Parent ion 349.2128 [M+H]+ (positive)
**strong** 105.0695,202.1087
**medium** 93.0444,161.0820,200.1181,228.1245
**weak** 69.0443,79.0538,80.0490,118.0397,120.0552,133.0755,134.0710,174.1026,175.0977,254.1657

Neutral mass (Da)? 348.2062
Give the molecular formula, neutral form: C20H24N6
Annotate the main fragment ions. 228.1245 C12H14N5+; 202.1087 C10H12N5+; 105.0695 C8H9+
What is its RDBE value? 12
Structure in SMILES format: Cc1nc(N2CCN(CCc3ccccc3)CC2)cc(-n2cccn2)n1
MS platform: Orbitrap ID-X
Which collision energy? NCE 60%
